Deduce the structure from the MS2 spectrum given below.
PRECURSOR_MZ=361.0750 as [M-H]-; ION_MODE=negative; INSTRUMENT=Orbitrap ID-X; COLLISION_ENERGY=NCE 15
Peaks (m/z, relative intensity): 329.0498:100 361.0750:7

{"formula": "C18H16ClFN2O3", "groups": "amide, methoxy, carbamate, benzene ring, aryl fluoride, aryl chloride", "smiles": "COC(=O)N1CCc2ccccc2C1C(=O)Nc1ccc(F)c(Cl)c1"}
